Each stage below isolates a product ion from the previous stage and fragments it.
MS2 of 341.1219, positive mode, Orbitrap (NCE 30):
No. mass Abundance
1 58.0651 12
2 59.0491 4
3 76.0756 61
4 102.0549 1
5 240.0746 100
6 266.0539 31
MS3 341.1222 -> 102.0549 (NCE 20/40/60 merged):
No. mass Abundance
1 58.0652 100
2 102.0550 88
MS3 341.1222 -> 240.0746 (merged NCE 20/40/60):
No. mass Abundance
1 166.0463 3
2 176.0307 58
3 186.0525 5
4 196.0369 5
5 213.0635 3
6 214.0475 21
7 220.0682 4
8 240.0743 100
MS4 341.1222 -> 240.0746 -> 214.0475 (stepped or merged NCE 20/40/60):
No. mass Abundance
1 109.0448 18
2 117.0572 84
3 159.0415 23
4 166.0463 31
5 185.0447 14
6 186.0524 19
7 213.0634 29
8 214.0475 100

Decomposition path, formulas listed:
C15H16F3N4O2+ -(C11H8F3N3)-> C4H8NO2+
C15H16F3N4O2+ -(C4H7NO2)-> C11H9F3N3+
1. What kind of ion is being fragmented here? [M+H]+
2. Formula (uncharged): C15H15F3N4O2
3. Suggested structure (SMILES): CC(CO)NC(=O)Nc1cnc(-c2cccc(C(F)(F)F)c2)cn1
